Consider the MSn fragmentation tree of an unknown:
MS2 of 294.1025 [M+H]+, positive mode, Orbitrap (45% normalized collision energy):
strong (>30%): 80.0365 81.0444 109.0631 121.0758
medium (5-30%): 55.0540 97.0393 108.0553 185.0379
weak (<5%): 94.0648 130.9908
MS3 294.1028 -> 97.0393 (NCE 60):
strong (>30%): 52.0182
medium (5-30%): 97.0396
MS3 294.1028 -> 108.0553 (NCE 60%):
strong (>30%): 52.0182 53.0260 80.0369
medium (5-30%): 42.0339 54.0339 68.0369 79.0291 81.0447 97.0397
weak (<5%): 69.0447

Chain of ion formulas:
C12H16N5O2S+ -(C7H10N2O2S)-> C5H6N3+
Composition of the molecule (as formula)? C12H15N5O2S
Output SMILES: n1cc(S(=O)(=O)N(C)c2cnccn2)cn1C1CCC1
